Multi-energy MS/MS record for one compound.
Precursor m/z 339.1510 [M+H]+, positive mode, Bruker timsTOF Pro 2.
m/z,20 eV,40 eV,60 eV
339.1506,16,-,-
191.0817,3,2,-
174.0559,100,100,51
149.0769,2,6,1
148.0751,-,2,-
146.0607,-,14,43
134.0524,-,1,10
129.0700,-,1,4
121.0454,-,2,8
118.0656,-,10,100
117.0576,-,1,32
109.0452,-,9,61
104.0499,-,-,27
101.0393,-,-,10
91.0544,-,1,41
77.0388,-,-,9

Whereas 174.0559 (C10H8NO2+) is the most intense fragment under gentle conditions, 118.0656 (C8H8N+) prevails under harsh ones.
Fragments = 174.0559 C10H8NO2+, 118.0656 C8H8N+, 117.0576 C8H7N+, 109.0452 C7H6F+, 104.0499 C7H6N+, 91.0544 C7H7+
Formula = C20H19FN2O2
Smiles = O=C1CCc2cc(C(=O)NCC3(c4cccc(F)c4)CC3)ccc2N1
Name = N-{[1-(3-fluorophenyl)cyclopropyl]methyl}-2-oxo-1,2,3,4-tetrahydroquinoline-6-carboxamide
